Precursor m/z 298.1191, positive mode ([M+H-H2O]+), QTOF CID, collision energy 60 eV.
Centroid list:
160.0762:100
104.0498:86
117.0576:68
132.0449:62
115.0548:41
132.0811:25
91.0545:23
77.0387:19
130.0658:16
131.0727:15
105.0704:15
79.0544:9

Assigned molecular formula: C16H17N3O4. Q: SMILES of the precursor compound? CNC(=O)c1cccc(NC(=O)CCNC(=O)c2ccco2)c1.
